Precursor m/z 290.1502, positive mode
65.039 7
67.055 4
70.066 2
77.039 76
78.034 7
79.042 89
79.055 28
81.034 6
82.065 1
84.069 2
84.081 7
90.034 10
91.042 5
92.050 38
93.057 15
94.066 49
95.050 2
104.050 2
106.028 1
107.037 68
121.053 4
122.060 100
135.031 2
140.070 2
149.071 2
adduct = [M+H]+
formula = C15H19N3O3
smiles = COc1cccc(CC(=O)N2CCN(C3CC3)C(=O)C2)n1
instrument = Bruker timsTOF Pro 2
collision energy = 60 eV
ccs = 171.8
